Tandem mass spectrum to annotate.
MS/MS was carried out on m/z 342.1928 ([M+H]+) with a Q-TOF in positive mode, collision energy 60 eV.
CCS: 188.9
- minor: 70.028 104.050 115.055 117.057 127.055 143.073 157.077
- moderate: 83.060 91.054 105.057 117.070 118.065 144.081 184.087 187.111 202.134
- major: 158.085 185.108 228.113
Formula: C18H23N5O2
Smiles: Cc1nccn1-c1ccc(C(C)NC(=O)NC2CCN(C)C2=O)cc1
Name: 1-{1-[4-(2-methyl-1H-imidazol-1-yl)phenyl]ethyl}-3-(1-methyl-2-oxopyrrolidin-3-yl)urea
